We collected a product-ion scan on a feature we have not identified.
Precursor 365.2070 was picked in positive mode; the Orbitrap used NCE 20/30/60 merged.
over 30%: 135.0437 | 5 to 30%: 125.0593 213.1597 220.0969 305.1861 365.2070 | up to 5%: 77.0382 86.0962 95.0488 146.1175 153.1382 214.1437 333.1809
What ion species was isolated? [M+H]+
Formula: C19H28N2O5
Compound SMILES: CC(C)CC(NC(=O)CCCNC(=O)c1ccc(OC)cc1)C(=O)OC
